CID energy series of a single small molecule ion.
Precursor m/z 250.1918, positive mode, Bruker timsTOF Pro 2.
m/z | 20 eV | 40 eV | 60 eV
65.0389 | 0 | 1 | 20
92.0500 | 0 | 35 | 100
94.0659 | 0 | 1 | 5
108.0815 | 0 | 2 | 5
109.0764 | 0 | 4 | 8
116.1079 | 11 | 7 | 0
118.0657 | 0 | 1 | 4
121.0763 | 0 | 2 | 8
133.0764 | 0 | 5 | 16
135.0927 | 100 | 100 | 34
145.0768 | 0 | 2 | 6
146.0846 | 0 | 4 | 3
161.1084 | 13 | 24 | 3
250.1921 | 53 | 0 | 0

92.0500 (C6H6N+) becomes the base peak at high energy, while 135.0927 (C8H11N2+) holds that role at low energy.
Q: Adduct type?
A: [M+H]+
Q: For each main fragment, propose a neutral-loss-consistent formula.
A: 161.1084 C10H13N2+, 135.0927 C8H11N2+, 133.0764 C8H9N2+, 116.1079 C6H14NO+, 92.0500 C6H6N+, 65.0389 C5H5+
Q: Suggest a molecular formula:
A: C14H23N3O
Q: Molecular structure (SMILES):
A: CCC(CO)N1CCN(c2cccc(C)n2)CC1
Q: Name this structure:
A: 2-[4-(6-methylpyridin-2-yl)piperazin-1-yl]butan-1-ol
